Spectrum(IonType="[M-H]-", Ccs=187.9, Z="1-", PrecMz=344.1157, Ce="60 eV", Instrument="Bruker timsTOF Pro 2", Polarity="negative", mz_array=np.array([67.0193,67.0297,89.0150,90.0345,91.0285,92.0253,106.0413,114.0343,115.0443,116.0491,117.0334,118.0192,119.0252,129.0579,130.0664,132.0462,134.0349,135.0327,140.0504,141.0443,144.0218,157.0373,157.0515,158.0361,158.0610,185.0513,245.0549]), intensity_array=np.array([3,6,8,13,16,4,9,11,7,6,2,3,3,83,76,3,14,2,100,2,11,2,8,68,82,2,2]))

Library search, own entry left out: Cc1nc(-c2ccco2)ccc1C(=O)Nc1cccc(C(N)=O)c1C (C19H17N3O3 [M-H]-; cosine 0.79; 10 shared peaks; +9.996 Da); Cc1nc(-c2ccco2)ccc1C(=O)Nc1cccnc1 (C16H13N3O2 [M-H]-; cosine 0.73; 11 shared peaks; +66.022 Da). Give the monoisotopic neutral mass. 345.1226. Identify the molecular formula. C19H15N5O2. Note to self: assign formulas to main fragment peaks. 158.0610 C10H8NO-, 140.0504 C10H6N-, 129.0579 C9H7N-. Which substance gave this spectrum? 6-(furan-2-yl)-2-methyl-N-[6-(1H-pyrazol-1-yl)pyridin-3-yl]pyridine-3-carboxamide. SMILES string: Cc1nc(-c2ccco2)ccc1C(=O)Nc1ccc(-n2cccn2)nc1.
